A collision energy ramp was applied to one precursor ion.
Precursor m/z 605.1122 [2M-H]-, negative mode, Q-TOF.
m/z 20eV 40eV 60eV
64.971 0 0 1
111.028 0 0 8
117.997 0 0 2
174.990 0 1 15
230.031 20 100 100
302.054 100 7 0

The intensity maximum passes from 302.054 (C12H16NO4S2-) at low energy to 230.031 (C9H12NO2S2-) at high energy.
Annotated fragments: 302.054 C12H16NO4S2-; 230.031 C9H12NO2S2-; 174.990 C6H7O2S2-. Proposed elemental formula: C12H17NO4S2. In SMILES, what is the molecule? Cc1cc(C)c(S(=O)(=O)N(CCC(=O)O)C2CC2)s1. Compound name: 3-(N-cyclopropyl-3,5-dimethylthiophene-2-sulfonamido)propanoic acid.
